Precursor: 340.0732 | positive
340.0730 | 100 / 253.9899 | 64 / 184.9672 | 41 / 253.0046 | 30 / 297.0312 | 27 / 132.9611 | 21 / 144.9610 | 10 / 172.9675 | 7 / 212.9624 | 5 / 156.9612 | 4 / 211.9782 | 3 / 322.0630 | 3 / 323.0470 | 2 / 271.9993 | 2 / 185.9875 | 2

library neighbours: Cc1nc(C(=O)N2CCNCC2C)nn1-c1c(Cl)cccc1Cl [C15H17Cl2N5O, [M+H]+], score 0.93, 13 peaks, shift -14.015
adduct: [M+H]+
candidate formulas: C14H15Cl2N5O (+1.6 ppm), C9H14F5N3O3S (-5.0 ppm), C17H13ClF3NO (+6.3 ppm), C13H6FN9O2 (+9.1 ppm); 96 CHNOPSFCl formulas within 10 ppm
formula: C14H15Cl2N5O
fragments: 297.0312 C12H11Cl2N4O+, 253.9899 C10H6Cl2N3O+, 253.0046 C10H7Cl2N4+, 211.9782 C8H4Cl2N3+, 144.9610 C6H3Cl2+
smiles: Cc1nc(C(=O)N2CCNCC2)nn1-c1c(Cl)cccc1Cl
instrument: Bruker timsTOF Pro 2
collision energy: stepped 20/40/60 eV
ccs: 172.8
